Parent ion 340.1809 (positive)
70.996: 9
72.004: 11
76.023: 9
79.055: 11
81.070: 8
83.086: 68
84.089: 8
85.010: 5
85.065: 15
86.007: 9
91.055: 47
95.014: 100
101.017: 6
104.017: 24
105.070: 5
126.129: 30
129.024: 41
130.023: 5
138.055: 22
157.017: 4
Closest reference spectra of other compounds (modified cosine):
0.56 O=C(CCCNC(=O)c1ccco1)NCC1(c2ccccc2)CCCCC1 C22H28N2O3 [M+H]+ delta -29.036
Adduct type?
[M+H]+
MolecularFormula:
C15H25N5O2S
PRECURSOR_FORMULA:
C15H26N5O2S+
Compound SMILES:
CC(Sc1nnnn1C1CCOCC1)C(=O)NC1CCCCC1
Which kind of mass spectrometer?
Bruker timsTOF Pro 2
Which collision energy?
60 eV
CCS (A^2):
185.7
